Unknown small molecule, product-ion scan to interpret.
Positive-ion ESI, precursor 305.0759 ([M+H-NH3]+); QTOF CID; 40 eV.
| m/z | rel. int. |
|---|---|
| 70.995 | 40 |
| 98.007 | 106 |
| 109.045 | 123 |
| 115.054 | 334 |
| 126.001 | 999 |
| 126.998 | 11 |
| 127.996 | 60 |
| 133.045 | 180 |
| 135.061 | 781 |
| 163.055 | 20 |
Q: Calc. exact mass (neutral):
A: 321.0947
Q: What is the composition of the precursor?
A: C15H14FN2O2S+
Q: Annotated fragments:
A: 135.061 C9H8F+; 133.045 C9H6F+; 126.001 C5H4NOS+; 115.054 C9H7+; 109.045 C7H6F+
Q: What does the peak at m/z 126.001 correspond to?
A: C5H4NOS+
Q: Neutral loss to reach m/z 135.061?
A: C6H6N2O2S
Q: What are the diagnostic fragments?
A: 109.045 = fluorobenzyl
Q: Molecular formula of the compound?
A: C15H16FN3O2S
Q: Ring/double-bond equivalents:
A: 9
Q: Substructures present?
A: amide, benzene ring, thiazole, aryl fluoride
Q: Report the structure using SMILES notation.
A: Cc1ncsc1C(=O)NCC(Cc1ccc(F)cc1)C(N)=O
